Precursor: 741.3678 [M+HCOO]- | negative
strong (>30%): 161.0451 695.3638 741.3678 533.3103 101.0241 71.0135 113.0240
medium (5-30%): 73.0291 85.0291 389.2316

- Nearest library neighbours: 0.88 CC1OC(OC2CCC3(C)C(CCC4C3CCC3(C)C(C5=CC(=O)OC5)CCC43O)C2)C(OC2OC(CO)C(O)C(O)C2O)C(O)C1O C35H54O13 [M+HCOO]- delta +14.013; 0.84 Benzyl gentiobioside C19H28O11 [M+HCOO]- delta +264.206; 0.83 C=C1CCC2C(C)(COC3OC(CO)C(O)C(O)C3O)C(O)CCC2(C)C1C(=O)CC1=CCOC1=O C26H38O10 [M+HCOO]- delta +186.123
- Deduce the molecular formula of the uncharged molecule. C36H56O13
- PRECURSOR_FORMULA: C37H57O15-
- Main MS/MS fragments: 695.3638 C36H55O13-, 533.3103 C30H45O8-, 161.0451 C6H9O5-, 101.0241 C4H5O3-, 71.0135 C3H3O2-
- What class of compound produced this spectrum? Steroid lactones
- Putative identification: Periplocin
- Proposed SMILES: COC1CC(OC2CCC3(C)C4CCC5(C)C(C6=CC(=O)OC6)CCC5(O)C4CCC3(O)C2)OC(C)C1OC1OC(CO)C(O)C(O)C1O
- MS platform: Orbitrap ID-X
- Energy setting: merged NCE 20/30/60
